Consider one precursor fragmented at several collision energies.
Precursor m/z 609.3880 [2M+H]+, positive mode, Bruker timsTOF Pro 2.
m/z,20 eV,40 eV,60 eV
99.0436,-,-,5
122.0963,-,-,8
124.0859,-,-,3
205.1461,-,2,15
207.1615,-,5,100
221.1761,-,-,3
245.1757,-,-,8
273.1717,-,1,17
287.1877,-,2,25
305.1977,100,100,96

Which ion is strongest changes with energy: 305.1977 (C16H25N4O2+) at the low end, 207.1615 (C11H19N4+) at the high end.
fragments	305.1977 C16H25N4O2+; 287.1877 C16H23N4O+; 273.1717 C15H21N4O+; 207.1615 C11H19N4+; 205.1461 C11H17N4+
formula	C16H24N4O2
smiles	COC1CC1C(=O)N1CCC(c2nnc3n2CCCC3)CC1
